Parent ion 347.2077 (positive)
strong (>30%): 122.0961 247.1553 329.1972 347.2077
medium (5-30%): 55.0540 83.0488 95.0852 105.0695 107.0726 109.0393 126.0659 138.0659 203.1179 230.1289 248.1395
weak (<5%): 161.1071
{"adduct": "[M+H]+", "neutral_mass": "346.2005", "candidate_formulas": "C18H26N4O3 (-0.2 ppm), C14H30F3N2O2P (+2.1 ppm), C18H29ClF2N2 (+4.9 ppm); 17 CHNOPSFCl formulas within 5 ppm", "formula": "C18H26N4O3", "groups": "amide, methoxy, pyrimidine", "smiles": "COc1ccnc(NCC23CC(NC(=O)C4CC4C)(C2)C(C)(C)O3)n1", "instrument": "Orbitrap ID-X", "collision_energy": "merged NCE 20/30/60"}
